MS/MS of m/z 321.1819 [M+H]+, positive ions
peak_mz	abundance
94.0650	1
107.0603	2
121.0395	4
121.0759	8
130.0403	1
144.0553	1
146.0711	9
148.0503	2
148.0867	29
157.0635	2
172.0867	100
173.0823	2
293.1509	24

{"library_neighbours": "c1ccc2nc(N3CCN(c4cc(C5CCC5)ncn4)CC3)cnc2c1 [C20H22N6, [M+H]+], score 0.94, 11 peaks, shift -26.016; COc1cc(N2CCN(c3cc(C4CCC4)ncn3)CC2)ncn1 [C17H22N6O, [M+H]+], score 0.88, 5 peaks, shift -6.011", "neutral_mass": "320.1749", "candidate_formulas": "C18H20N6 (-1.0 ppm), C15H29FN2S2 (-3.1 ppm), C17H24N2O4 (+3.2 ppm); 12 CHNOPSFCl formulas within 5 ppm", "formula": "C18H20N6", "precursor_ion": "C18H21N6+", "fragments": "293.1509 C16H17N6+; 172.0867 C10H10N3+; 148.0867 C8H10N3+; 146.0711 C8H8N3+; 121.0759 C7H9N2+", "smiles": "N#Cc1cccc(N2CCN(c3cc(C4CCC4)ncn3)CC2)n1", "name": "6-[4-(6-Cyclobutylpyrimidin-4-yl)piperazin-1-yl]pyridine-2-carbonitrile", "instrument": "Orbitrap ID-X", "collision_energy": "60% (normalized)"}
